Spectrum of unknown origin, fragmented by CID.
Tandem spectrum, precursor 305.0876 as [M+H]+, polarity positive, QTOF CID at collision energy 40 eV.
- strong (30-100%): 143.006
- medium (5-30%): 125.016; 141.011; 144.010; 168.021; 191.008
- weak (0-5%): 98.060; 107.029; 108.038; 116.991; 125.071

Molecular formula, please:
C13H15ClF2N2O2
SMILES:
O=C1CCC(NCc2cc(Cl)ccc2OC(F)F)CN1
Which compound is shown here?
5-({[5-chloro-2-(difluoromethoxy)phenyl]methyl}amino)piperidin-2-one
